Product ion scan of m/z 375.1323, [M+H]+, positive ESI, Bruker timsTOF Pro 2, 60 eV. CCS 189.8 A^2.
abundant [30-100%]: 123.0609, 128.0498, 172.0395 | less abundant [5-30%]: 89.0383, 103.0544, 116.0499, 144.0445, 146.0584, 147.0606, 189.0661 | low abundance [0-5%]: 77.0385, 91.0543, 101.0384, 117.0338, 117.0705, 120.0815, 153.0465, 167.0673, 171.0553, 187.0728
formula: C20H17F3N2O2
fragments: 172.0395 C10H6NO2+; 147.0606 C10H8F+; 144.0445 C9H6NO+; 128.0498 C9H6N+; 89.0383 C7H5+
diagnostic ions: 77.0385 = phenyl
groups: amide, benzene ring, pyridine, trifluoromethyl
smiles: Cc1ccc(C(CC(F)(F)F)NC(=O)c2c[nH]c(=O)c3ccccc23)cc1
